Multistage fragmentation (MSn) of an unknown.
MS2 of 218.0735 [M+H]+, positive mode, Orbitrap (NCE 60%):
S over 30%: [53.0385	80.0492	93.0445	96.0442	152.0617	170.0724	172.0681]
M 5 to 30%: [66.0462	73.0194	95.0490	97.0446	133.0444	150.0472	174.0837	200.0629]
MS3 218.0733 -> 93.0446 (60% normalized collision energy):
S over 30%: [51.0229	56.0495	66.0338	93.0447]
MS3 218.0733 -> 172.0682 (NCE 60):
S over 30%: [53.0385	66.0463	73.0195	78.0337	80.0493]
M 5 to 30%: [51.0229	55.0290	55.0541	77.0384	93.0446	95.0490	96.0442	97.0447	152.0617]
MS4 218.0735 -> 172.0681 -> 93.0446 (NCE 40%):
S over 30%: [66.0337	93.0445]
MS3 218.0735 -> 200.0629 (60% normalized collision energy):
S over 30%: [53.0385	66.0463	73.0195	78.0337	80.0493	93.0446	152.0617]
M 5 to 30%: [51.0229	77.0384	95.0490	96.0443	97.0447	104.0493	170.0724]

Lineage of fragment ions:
C8H10F2N3O2+ -(C3H5F2NO2)-> C5H5N2+
C8H10F2N3O2+ -(CH2O2)-> C7H8F2N3+ -(C2H3F2N)-> C5H5N2+
C8H10F2N3O2+ -(H2O)-> C8H8F2N3O+
formula: C8H9F2N3O2
smiles: O=C(O)C1CCc2nnc(C(F)F)n2C1
